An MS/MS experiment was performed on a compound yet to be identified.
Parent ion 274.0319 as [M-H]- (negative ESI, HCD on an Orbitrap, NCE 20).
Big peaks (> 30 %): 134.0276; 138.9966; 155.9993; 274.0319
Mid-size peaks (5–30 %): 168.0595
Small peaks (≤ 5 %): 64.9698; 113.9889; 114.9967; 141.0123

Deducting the [M-H]- adduct from the precursor gives 274.0319 + 1.0073 = 275.0392 Da.
Accurate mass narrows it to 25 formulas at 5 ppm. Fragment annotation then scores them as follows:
C8H15ClFNO4S -0.9 ppm, 76%
C6H9ClF3N5O2 -1.9 ppm, 71%
C9H13N3O3S2 -2.4 ppm, 100%
Final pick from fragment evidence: C9H13N3O3S2, at -2.4 ppm, RDBE 5.
Can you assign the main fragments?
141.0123 C5H5N2OS-, loss of C4H7NO2S
138.9966 C5H3N2OS-, loss of C4H9NO2S
134.0276 C4H8NO2S-, loss of C5H4N2OS
Substructure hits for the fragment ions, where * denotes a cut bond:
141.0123 *c1cnc(NC(C)=O)s1
138.9966 *c1cnc(NC(C)=O)s1
134.0276 *S(=O)(=O)NCC1CC1
Identified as CC(=O)Nc1ncc(S(=O)(=O)NCC2CC2)s1 (molecular formula C9H13N3O3S2).
